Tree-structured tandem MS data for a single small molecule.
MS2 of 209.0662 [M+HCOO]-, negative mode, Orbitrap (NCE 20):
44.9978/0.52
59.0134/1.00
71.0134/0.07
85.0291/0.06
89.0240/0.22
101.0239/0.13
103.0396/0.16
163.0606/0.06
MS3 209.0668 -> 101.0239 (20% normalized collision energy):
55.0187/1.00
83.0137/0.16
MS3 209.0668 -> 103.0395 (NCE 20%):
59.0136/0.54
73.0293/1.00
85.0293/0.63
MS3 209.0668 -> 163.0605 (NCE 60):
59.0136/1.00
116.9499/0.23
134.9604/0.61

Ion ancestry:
C7H13O7- -(C3H8O4)-> C4H5O3-
C7H13O7- -(C3H6O4)-> C4H7O3-
C7H13O7- -(CH2O2)-> C6H11O5-
formula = C6H12O5
name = alpha-L-Rhamnose
smiles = CC1OC(O)C(O)C(O)C1O
